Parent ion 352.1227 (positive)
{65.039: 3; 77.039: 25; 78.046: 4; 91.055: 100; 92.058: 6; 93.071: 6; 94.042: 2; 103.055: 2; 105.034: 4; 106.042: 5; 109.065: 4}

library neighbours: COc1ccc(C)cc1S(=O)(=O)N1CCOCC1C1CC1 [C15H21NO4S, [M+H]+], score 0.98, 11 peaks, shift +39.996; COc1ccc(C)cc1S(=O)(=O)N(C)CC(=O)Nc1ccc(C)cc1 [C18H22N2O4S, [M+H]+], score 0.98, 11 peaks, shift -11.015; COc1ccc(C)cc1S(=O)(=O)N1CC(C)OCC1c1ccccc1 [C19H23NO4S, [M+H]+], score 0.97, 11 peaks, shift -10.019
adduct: [M+H]+
neutral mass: 351.1140
formula: C17H21NO5S
diagnostic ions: 77.039 = phenyl
smiles: COc1ccc(C)cc1S(=O)(=O)N1CCOCC1c1ccc(C)o1
name: 4-(2-methoxy-5-methylbenzenesulfonyl)-3-(5-methylfuran-2-yl)morpholine
instrument: Bruker timsTOF Pro 2
collision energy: 60 eV
ccs: 269.1
